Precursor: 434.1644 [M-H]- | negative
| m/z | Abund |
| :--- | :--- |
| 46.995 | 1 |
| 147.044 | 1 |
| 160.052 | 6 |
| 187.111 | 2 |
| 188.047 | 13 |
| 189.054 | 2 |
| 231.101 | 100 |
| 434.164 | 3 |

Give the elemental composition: C22H29NO6S. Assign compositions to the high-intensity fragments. 231.101 C14H15O3-; 188.047 C11H8O3-; 160.052 C10H8O2-. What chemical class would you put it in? Organic acids and derivatives / Carboxylic acids and derivatives. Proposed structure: CCCCc1cc(=O)oc2c(C)c(OC(C)C(=O)NC(CCSC)C(=O)O)ccc12. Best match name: EiM07-16990. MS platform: Orbitrap ID-X. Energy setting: NCE 20/30/60 merged.
